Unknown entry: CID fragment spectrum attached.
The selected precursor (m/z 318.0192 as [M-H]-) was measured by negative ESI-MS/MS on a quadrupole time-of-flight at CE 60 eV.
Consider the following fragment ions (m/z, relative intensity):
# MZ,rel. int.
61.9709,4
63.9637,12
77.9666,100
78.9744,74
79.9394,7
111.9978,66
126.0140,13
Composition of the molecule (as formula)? C11H11F2N3O2S2
Substructures: sulfonamide; benzene ring; thiazole; aryl fluoride
Top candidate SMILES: CN(Cc1ccc(F)c(F)c1)c1ncc(S(N)(=O)=O)s1
